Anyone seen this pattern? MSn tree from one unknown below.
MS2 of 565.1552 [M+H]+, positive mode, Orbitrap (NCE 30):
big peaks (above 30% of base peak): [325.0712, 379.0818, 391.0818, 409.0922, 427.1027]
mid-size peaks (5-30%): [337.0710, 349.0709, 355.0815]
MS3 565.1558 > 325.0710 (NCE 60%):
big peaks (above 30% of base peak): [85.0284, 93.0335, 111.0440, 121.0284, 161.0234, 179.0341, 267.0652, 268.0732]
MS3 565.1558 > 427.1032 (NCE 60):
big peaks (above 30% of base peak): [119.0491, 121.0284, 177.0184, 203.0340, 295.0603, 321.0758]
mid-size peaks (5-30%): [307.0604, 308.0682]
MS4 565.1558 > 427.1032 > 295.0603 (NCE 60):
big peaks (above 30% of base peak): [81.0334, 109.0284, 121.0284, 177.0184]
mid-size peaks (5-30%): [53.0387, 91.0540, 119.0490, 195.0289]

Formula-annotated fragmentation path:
C26H29O14+ -(C8H16O8)-> C18H13O6+
C26H29O14+ -(C4H10O5)-> C22H19O9+ -(C5H8O4)-> C17H11O5+
Neutral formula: C26H28O14. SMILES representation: O=c1cc(-c2ccc(O)cc2)oc2c(C3OCC(O)C(O)C3O)c(O)c(C3OC(CO)C(O)C(O)C3O)c(O)c12. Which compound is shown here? Schaftoside. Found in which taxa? Passiflora incarnata, Vitex polygama, Vitex lucens and others.
